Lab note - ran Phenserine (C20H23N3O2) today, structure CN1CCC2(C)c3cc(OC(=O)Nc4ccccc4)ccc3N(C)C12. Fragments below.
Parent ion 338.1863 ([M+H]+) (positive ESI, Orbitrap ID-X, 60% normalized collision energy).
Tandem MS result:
# large (over 30%)
147.0679	162.0914
# medium (5 to 30%)
44.0494	134.0964	161.0836	176.1073	188.1073
# small (up to 5%)
146.0602	160.0759	173.0839
